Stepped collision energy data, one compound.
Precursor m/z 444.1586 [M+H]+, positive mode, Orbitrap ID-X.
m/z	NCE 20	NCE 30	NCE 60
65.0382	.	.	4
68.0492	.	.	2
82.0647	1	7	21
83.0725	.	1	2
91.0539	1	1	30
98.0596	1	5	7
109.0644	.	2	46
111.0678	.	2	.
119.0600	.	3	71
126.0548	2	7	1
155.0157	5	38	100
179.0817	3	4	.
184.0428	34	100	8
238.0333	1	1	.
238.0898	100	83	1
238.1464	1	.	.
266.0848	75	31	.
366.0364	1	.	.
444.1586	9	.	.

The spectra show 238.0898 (C12H16NO2S+) as the strongest signal at low energy, with 155.0157 (C7H7O2S+) taking its place at high energy.
{"fragments": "238.0898 C12H16NO2S+, 184.0428 C8H10NO2S+, 155.0157 C7H7O2S+, 119.0600 C7H7N2+, 109.0644 C7H9O+, 91.0539 C7H7+, 82.0647 C5H8N+", "formula": "C22H25N3O5S", "smiles": "COc1cccc(-c2noc(C3CCN(S(=O)(=O)c4ccc(C)cc4)CC3)n2)c1OC"}
